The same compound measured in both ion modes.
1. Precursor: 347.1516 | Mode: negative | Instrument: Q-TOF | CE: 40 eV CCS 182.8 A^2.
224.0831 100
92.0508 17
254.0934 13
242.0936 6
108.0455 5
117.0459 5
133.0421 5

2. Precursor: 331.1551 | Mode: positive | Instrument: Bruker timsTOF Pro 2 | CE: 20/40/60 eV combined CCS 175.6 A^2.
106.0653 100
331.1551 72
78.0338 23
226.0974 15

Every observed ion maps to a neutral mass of 348.1589 from 347.1516 as [M-H]-, 348.1584 from 331.1551 as [M+H-H2O]+.
Question: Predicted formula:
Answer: C20H20N4O2
Question: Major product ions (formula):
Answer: from the [M+H-H2O]+ precursor, 226.0974 C13H12N3O+, 106.0653 C7H8N+, 78.0338 C5H4N+
Question: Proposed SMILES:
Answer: Cc1ccc(C(=O)Nc2ccccc2NCCc2ccccn2)c(=O)[nH]1
